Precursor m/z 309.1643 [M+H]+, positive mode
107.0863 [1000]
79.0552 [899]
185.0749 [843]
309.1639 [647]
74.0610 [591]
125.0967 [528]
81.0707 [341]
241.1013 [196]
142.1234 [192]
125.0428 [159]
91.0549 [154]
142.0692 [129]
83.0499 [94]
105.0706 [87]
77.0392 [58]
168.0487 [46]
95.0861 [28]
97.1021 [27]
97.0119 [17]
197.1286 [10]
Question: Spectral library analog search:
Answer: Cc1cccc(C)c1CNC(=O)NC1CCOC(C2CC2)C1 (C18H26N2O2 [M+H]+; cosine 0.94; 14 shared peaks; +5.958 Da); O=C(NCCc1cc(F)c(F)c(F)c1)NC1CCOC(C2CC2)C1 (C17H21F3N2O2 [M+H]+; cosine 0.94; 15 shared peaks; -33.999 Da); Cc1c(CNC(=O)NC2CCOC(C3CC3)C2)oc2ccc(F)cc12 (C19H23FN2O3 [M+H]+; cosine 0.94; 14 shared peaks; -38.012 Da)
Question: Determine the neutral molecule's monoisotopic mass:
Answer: 308.1558
Question: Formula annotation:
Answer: C16H24N2O2S
Question: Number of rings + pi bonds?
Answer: 6
Question: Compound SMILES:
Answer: CC(CNC(=O)NC1CCOC(C2CC2)C1)c1ccsc1
Question: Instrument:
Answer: Bruker timsTOF Pro 2
Question: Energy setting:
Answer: 20 eV
Question: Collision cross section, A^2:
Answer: 171.2
